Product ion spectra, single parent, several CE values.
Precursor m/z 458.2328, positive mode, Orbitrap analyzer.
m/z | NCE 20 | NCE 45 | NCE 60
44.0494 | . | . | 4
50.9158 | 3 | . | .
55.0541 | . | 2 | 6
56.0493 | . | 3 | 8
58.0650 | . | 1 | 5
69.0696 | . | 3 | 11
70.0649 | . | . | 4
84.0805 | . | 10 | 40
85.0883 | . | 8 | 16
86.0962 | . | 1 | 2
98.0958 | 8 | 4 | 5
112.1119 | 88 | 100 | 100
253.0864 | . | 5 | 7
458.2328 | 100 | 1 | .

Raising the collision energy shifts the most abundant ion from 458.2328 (C29H32NO4+) to 112.1119 (C7H14N+).
{"adduct": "[M+H]+", "fragments": "112.1119 C7H14N+; 85.0883 C5H11N+; 84.0805 C5H10N+; 69.0696 C5H9+", "formula": "C29H31NO4", "smiles": "Oc1ccc(C2=C(C)c3ccc(O)cc3OC2c2ccc(OCCN3CCCCC3)cc2)cc1", "name": "rac-Acolbifene"}
